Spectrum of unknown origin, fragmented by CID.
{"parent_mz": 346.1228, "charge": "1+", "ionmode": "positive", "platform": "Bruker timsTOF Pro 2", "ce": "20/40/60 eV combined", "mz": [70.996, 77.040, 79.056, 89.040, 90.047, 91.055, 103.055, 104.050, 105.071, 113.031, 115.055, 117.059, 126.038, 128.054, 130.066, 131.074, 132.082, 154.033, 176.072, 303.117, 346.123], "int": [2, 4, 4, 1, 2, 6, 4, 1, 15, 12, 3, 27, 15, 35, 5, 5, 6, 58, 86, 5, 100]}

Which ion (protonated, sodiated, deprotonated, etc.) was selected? [M+H]+
Molecular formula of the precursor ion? C17H20N3O3S+
Dominant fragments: 176.072 C10H10NO2+, 154.033 C7H8NOS+, 132.082 C9H10N+, 128.054 C6H10NS+, 126.038 C6H8NS+, 117.059 C8H7N+, 113.031 C5H7NS+, 91.055 C7H7+
Suggest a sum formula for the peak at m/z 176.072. C10H10NO2+
Molecular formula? C17H19N3O3S
Which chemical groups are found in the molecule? amide, carbamate, benzene ring, thiazole
Proposed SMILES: CCc1nc(C)c(C(=O)NCc2cccc(N3CCOC3=O)c2)s1
Proposed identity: 2-ethyl-4-methyl-N-{[3-(2-oxo-1,3-oxazolidin-3-yl)phenyl]methyl}-1,3-thiazole-5-carboxamide
